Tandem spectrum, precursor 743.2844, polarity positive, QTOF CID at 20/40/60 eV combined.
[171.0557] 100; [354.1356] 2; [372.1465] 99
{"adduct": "[2M+H]+", "formula": "C21H17N5O2", "smiles": "Cc1cc(Oc2ncccn2)ccc1NC(=O)c1ccn(-c2ccccc2)n1"}
